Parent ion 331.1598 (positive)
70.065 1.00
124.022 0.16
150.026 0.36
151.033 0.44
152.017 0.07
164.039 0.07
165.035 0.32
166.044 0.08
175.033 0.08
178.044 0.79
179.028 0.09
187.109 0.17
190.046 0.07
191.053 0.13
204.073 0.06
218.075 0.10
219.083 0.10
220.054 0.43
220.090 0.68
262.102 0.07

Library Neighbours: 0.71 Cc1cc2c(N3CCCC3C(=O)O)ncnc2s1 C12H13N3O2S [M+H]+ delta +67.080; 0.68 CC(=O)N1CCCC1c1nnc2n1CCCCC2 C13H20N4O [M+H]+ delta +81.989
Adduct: [M+H]+
Formula: C17H22N4OS
Fragments: 220.090 C11H14N3S+; 220.054 C10H10N3OS+; 178.044 C8H8N3S+; 151.033 C7H7N2S+; 70.065 C4H8N+
Rdbe: 9
Smiles: O=C(CC1CCCN1)Nc1ccc2nc(N3CCCC3)sc2c1
Instrument: Bruker timsTOF Pro 2
Collision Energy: 60 eV
Ccs: 189.4
